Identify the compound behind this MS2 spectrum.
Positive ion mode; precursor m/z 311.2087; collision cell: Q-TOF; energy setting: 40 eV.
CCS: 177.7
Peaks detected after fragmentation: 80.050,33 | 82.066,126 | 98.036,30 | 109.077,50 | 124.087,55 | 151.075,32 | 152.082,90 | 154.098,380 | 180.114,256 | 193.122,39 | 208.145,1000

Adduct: [M+H]+
Precursor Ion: C15H27N4O3+
Formula: C15H26N4O3
Smiles: CCOC(=O)N(C)C1CCN(c2noc(C(C)(C)C)n2)CC1
